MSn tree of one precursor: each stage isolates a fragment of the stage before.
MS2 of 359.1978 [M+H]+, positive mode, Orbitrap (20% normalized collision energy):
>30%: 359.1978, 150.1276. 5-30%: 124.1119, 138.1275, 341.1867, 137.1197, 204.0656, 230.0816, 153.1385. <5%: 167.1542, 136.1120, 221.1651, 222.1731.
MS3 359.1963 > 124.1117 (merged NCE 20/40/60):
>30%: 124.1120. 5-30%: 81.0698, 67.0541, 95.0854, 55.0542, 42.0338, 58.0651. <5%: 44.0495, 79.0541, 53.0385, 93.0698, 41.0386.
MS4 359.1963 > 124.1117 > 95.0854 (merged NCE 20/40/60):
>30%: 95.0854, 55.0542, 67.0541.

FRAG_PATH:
C20H27N2O4+ -(C12H13NO4)-> C8H14N+ -(CH3N)-> C7H11+
What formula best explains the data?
C20H26N2O4
Give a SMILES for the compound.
CC(Oc1ccc2c(c1)OCO2)C(=O)N1CC(N2CC3CCCC3C2)C1
